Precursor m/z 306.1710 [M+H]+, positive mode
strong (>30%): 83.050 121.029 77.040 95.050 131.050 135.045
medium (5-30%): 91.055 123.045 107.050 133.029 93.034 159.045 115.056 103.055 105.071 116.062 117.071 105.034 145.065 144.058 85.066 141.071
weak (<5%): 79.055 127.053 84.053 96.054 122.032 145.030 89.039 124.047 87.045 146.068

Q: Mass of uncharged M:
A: 305.1627
Q: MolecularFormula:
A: C17H23NO4
Q: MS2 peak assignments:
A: 121.029 C7H5O2+, 83.050 C5H7O+, 77.040 C6H5+
Q: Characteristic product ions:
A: 77.040 = phenyl
Q: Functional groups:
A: amide, benzene ring
Q: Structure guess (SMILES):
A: O=C(NC1CCOCC1)c1ccccc1OCC1CCCO1
Q: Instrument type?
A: Bruker timsTOF Pro 2
Q: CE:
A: 60 eV
Q: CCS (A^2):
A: 174.8
